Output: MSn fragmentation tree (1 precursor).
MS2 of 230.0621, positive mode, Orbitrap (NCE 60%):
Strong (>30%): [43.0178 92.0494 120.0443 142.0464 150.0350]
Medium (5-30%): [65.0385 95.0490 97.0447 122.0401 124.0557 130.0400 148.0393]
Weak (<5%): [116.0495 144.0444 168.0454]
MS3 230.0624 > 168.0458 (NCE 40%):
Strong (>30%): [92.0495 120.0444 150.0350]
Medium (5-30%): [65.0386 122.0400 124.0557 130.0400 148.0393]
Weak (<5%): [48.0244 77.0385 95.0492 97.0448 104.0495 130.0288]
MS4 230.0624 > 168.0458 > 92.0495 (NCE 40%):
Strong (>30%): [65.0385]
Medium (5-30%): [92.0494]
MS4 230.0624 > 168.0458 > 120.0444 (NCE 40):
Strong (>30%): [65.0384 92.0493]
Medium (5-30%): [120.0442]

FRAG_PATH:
C10H10F2NO3+ -(C2H3FO)-> C8H7FNO2+ -(C2HFO2)-> C6H6N+
C10H10F2NO3+ -(C2H3FO)-> C8H7FNO2+ -(CHFO)-> C7H6NO+
What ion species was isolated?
[M+H]+
Assigned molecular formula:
C10H9F2NO3
Which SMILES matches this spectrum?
CC(=O)Nc1ccccc1C(F)(F)C(=O)O
